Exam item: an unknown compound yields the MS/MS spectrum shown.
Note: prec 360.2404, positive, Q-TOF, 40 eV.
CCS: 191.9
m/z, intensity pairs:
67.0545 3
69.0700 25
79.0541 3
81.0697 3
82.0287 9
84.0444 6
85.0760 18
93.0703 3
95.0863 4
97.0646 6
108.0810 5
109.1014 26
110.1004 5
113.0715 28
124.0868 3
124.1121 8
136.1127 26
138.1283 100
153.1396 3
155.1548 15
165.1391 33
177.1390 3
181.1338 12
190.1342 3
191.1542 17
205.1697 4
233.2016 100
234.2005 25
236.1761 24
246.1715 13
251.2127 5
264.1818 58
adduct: [M+H]+
formula: C19H29N5O2
groups: amide, piperidine
smiles: CC1CC(C(=O)N2CCC3(CCC3)C(CNC(=O)c3cn(C)nn3)C2)C1
